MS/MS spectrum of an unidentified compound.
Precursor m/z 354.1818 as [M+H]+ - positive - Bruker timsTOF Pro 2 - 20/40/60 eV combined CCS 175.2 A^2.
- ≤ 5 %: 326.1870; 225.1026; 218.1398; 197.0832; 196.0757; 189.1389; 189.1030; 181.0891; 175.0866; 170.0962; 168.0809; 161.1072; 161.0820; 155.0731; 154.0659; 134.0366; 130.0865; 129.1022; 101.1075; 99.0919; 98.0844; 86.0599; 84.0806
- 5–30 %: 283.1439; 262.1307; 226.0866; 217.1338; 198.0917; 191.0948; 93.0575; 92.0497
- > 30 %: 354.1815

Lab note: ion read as [M+H]+, so M = 354.1818 - 1.0073 = 353.1745 Da.
The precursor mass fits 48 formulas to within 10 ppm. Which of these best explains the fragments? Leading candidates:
C20H23N3O3 +1.6 ppm, 97%
C10H21F2N9O3 +2.8 ppm, 93%
C13H20FN9O2 +6.0 ppm, 97%
Fragment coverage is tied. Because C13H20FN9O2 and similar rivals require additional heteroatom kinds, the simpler C20H23N3O3 is chosen (+1.6 ppm; RDBE 11).
Working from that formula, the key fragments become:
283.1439 C17H19N2O2+, loss of C3H5NO
226.0866 C14H12NO2+, loss of C6H12N2O
217.1338 C13H17N2O+, loss of C7H7NO2
198.0917 C13H12NO+, loss of C7H12N2O2
191.0948 C11H13NO2+, loss of C9H11N2O
189.1389 C12H17N2+, loss of C8H7NO3
170.0962 C12H12N+, loss of C8H12N2O3
93.0575 C6H7N+, loss of C14H17N2O3
92.0497 C6H6N+, loss of C14H18N2O3
Annotated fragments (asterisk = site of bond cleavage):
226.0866 *C(=O)Cc1cccc(OCc2cccnc2)c1
198.0917 *Cc1cccc(OCc2cccnc2)c1
93.0575 *Cc1cccnc1
92.0497 *Cc1cccnc1
Final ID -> C(=O)(Cc1cccc(OCc2cccnc2)c1)N1CCCNC(=O)C1C | C20H23N3O3
